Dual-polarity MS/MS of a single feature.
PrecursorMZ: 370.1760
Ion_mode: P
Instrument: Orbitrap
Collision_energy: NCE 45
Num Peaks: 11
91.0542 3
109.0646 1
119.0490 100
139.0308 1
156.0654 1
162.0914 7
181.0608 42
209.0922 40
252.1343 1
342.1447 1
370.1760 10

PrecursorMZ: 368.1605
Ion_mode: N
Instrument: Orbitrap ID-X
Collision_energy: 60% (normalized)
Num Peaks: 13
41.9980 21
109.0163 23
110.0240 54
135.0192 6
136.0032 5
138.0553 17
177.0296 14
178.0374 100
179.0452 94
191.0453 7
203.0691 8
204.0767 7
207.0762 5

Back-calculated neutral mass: 369.1687 from 370.1760 as [M+H]+, 369.1678 from 368.1605 as [M-H]-.
{"formula": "C20H23N3O4", "fragments": "from the [M+H]+ precursor, 209.0922 C10H13N2O3+, 181.0608 C8H9N2O3+, 162.0914 C10H12NO+, 119.0490 C8H7O+, 91.0542 C7H7+", "smiles": "C(CNC(=O)c1ccccc1C)N1CCn2cc(OCC)c(=O)cc2C1=O"}
